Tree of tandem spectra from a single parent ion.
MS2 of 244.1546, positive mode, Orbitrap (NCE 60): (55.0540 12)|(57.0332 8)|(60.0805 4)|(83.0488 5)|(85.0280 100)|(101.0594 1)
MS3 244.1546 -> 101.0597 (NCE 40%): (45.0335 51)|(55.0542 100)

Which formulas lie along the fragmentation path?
C12H22NO4+ -(C7H13NO2)-> C5H9O2+
Adduct: [M]+
Formula: C12H22NO4+
Smiles: CC=C(C)C(=O)OC(CC(=O)O)C[N+](C)(C)C
Name: Tigloyl-L-carnitine (chloride)
